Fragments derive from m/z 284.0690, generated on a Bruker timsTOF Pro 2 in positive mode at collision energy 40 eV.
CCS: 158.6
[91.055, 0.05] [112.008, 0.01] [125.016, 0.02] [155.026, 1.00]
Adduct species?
[M+H]+
Monoisotopic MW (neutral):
283.0611
Possible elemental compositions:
C8H11F2N3O6 (+0.5 ppm), C13H14ClNO4 (+2.1 ppm), C15H5N7 (+3.8 ppm), C10H11FN5O2P (-6.1 ppm), C7H14F4NO4P (+7.3 ppm); 39 CHNOPSFCl formulas within 10 ppm
What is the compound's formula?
C13H14ClNO4
Fragmentation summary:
155.026 C8H8ClO+, 91.055 C7H7+
Going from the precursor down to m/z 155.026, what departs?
C5H7NO3
Diagnostic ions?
91.055 = benzyl/tropylium
Structure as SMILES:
COc1ccc(CC(=O)NC2(C(=O)O)CC2)c(Cl)c1
